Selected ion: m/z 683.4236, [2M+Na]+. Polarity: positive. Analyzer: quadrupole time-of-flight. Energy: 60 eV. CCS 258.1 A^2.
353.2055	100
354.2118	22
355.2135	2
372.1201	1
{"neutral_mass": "330.2168", "formula": "C17H26N6O", "fragments": "353.2055 C17H26N6NaO+"}
